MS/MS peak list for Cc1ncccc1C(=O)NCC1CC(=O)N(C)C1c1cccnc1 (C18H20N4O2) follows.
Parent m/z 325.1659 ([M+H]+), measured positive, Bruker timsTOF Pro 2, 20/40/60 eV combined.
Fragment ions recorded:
# tall, 30-100%
92.051 [C6H6N+], 120.045 [C7H6NO+], 325.168 [C18H21N4O2+]
# medium, 5-30%
177.103 [C10H13N2O+]
# short, 0-5%
117.058 [C8H7N+], 118.066 [C8H8N+], 130.066 [C9H8N+], 146.061 [C9H8NO+]
